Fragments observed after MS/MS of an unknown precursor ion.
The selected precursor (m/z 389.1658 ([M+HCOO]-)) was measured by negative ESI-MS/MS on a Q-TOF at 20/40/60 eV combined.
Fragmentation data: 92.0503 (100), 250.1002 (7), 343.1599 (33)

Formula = C18H24N4OS
Smiles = Cc1nc(CN2CCC(CNC(=O)Nc3ccccc3)CC2)cs1
